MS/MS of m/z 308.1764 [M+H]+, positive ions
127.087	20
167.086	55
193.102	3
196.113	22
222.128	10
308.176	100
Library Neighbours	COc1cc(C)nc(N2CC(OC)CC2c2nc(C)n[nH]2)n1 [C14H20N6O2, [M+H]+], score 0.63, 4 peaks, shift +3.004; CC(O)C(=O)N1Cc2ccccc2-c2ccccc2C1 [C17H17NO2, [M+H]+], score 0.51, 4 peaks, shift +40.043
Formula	C19H21N3O
Fragments	196.113 C14H14N+; 167.086 C13H11+; 127.087 C6H11N2O+
Groups	tertiary amine; urea; benzene ring
Smiles	O=C1NCCN1C1CN(Cc2cccc(-c3ccccc3)c2)C1
Instrument	Bruker timsTOF Pro 2
Collision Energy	20 eV
Ccs	181.1
